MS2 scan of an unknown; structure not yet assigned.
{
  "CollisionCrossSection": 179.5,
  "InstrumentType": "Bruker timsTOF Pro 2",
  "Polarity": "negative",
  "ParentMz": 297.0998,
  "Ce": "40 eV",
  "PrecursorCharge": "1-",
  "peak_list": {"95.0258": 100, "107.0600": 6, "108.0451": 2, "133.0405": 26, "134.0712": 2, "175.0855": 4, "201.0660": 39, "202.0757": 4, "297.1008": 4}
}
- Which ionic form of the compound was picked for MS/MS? [M-H]-
- what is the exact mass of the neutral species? 298.1066
- formula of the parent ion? C15H13N4O3-
- Which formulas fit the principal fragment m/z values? 201.0660 C11H9N2O2-; 133.0405 C7H5N2O-; 95.0258 C4H3N2O-
- m/z 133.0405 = C7H5N2O-
- Single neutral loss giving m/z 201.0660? C4H4N2O
- State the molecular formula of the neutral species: C15H14N4O3
- RDBE: 11
- Groups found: amide, benzene ring
- Proposed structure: O=C(Nc1cccc(NC(=O)C2CC2)c1)c1ccc(=O)[nH]n1
